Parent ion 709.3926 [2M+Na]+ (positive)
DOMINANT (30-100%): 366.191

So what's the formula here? C18H25N5O2. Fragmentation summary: 366.191 C18H25N5NaO2+. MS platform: Bruker timsTOF Pro 2. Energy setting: 20 eV. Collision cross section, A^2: 272.4.
